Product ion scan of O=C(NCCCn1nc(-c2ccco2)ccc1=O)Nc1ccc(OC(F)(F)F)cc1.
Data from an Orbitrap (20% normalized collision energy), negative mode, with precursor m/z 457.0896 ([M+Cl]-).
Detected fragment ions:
```text
  (161.0347,12%)
  (176.0318,100%)
  (421.1124,30%) C19H16F3N4O4-
  (457.0886,36%)
```
